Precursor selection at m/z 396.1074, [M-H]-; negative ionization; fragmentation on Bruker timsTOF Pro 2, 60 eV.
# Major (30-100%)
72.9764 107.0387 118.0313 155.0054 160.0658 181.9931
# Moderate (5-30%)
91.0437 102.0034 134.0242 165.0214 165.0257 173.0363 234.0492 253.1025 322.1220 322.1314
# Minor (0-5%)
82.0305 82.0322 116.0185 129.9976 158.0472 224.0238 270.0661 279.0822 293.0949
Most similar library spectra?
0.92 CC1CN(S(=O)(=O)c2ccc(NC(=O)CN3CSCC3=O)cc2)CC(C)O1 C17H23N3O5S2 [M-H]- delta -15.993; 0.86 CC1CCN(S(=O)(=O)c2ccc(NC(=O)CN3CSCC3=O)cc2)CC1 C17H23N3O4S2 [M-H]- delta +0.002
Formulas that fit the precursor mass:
C10H20F5N7S2 (+1.3 ppm), C14H28Cl2F2NO3P (-1.3 ppm), C17H23N3O4S2 (+4.2 ppm), C13H23ClF3NO7 (+8.0 ppm); 159 CHNOPSFCl formulas within 10 ppm
What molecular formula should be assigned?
C17H23N3O4S2
Structural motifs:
amide, lactam, sulfonamide, thioether, benzene ring
Give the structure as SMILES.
O=C(CN1CSCC1=O)Nc1ccc(S(=O)(=O)N2CCCCCC2)cc1
